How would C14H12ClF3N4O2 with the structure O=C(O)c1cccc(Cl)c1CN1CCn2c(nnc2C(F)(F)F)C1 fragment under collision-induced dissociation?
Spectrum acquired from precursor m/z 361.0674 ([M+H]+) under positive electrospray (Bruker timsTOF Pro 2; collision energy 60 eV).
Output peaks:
abundant, 30-100%:
169.006 [C8H6ClO2+], 77.040, 89.040, 125.016
less abundant, 5-30%:
166.990 [C8H4ClO2+], 113.016, 105.035, 134.037, 150.028 [C4H3F3N3+], 153.010, 138.997, 166.007
